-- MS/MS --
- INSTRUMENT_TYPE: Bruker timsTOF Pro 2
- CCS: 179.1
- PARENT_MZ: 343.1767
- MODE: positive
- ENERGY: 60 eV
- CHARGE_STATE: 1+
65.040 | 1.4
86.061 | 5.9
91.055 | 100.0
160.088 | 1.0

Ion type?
[M+H]+
Determine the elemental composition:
C18H22N4O3
Hallmark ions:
91.055 = benzyl/tropylium
Which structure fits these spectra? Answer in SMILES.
O=C(C1CCOC1)N1CCOCC1c1ncnn1Cc1ccccc1
